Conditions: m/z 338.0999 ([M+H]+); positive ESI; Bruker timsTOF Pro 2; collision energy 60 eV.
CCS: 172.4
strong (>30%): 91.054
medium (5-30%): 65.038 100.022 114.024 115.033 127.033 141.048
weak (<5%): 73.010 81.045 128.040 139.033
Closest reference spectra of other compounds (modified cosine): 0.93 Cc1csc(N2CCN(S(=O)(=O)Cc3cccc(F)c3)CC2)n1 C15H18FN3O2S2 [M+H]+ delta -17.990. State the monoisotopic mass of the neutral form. 337.0919. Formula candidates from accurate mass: C11H22ClF2NO4S (0.0 ppm), C15H19N3O2S2 (+2.2 ppm), C14H15F4NO4 (-3.3 ppm), C12H20F5NS2 (-9.2 ppm), C12H21ClN3O4P (-9.5 ppm); 81 CHNOPSFCl formulas within 10 ppm. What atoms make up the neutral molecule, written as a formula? C15H19N3O2S2. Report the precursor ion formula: C15H20N3O2S2+. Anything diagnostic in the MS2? 91.054 = benzyl/tropylium. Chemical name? 1-(5-methyl-1,3-thiazol-2-yl)-4-phenylmethanesulfonylpiperazine. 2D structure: N1(c2ncc(C)s2)CCN(S(=O)(=O)Cc2ccccc2)CC1.
